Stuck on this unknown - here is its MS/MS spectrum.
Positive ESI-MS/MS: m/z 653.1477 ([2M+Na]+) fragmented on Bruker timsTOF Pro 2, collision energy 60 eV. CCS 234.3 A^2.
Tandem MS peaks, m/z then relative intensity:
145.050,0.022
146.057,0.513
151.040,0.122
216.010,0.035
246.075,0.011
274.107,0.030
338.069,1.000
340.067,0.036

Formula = C14H13N5O2S
Groups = sulfonamide, benzene ring, pyridine
Smiles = O=S(=O)(c1cccc2cccnc12)N1CCCn2ncnc21
